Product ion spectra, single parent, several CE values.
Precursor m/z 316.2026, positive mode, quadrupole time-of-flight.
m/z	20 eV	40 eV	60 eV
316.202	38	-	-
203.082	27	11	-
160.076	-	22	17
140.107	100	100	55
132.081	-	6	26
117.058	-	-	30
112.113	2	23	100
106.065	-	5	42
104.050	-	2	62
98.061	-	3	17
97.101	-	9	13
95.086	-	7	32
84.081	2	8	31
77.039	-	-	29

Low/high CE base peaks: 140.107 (C8H14NO+) / 112.113 (C7H14N+).
{"adduct": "[M+H]+", "formula": "C18H25N3O2", "smiles": "CCC1CCCCN1C(=O)NC1CCN(c2ccccc2)C1=O"}
